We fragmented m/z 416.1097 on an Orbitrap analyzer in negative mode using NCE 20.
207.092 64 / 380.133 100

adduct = [M+Cl]-
candidate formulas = C20H17F2N5O (+0.5 ppm), C16H22F3NO6 (+1.0 ppm), C10H26F2N5O4PS (-2.2 ppm), C9H26Cl2FN9S (+2.6 ppm), C10H23F3N5O5P (+3.7 ppm); 50 CHNOPSFCl formulas within 5 ppm
formula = C20H17F2N5O
fragments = 380.133 C20H16F2N5O-, 207.092 C14H11N2-
groups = amide, benzene ring, imidazole, pyrazole
smiles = Cn1ncc(NC(=O)C(c2ccccc2)n2cnc3ccccc32)c1C(F)F
